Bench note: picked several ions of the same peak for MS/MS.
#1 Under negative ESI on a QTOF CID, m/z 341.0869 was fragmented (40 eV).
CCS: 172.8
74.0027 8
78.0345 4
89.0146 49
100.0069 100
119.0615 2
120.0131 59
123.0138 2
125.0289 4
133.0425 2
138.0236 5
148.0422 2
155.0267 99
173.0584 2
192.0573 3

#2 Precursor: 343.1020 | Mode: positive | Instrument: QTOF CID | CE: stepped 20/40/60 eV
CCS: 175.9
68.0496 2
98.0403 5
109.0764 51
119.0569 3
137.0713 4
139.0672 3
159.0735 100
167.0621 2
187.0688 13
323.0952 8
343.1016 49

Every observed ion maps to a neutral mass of 342.0942 from 341.0869 as [M-H]-; 342.0947 from 343.1020 as [M+H]+.
{"formula": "C14H13F3N4O3", "fragments": "from the [M+H]+ precursor, 323.0952 C14H13F2N4O3+; 137.0713 C7H9N2O+; 109.0764 C6H9N2+; 98.0403 C5H5FN+", "smiles": "FC(F)n1nc(C)c(CC(=O)Nc2ccc(F)cc2[N+](=O)[O-])c1C"}
